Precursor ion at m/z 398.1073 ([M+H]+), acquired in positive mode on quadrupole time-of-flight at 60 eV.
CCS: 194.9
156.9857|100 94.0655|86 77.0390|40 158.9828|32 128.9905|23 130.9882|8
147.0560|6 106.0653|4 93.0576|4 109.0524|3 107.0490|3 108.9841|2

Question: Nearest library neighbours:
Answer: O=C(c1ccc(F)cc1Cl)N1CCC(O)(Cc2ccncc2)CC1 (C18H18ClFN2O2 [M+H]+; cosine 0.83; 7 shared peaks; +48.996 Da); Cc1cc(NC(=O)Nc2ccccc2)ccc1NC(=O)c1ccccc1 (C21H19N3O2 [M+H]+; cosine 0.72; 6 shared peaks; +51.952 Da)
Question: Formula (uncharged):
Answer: C21H17ClFN3O2
Question: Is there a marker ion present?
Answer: 77.0390 = phenyl
Question: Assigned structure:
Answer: Cc1ccc(NC(=O)Nc2ccccc2)cc1NC(=O)c1ccc(F)cc1Cl
